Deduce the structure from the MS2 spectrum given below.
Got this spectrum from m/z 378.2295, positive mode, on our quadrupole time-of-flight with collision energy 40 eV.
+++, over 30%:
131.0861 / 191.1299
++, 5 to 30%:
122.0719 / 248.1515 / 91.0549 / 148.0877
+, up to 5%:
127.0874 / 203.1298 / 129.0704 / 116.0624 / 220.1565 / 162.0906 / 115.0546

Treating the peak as [M+H]+ leaves a neutral of 378.2295 - 1.0073 = 377.2222 Da.
Formula: C22H27N5O, +1.8 ppm, RDBE 12 (one of 32 candidates at 10 ppm).
Peak-by-peak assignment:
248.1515 C12H18N5O+, loss of C10H10
191.1299 C10H15N4+, loss of C12H13NO
131.0861 C10H11+, loss of C12H17N5O
122.0719 C6H8N3+, loss of C16H20N2O
91.0549 C7H7+, loss of C15H21N5O; benzyl/tropylium
Proposed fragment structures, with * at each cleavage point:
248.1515 *N1CCC(N2CCN(c3cnccn3)CC2)C1=O
191.1299 *CC(*)N1CCN(c2cnccn2)CC1
131.0861 *C1CCCc2ccccc21
91.0549 *Cc1ccccc1*
Assigned: 3-[4-(pyrazin-2-yl)piperazin-1-yl]-1-(1,2,3,4-tetrahydronaphthalen-1-yl)pyrrolidin-2-one / C22H27N5O / O=C1C(N2CCN(c3cnccn3)CC2)CCN1C1CCCc2ccccc21
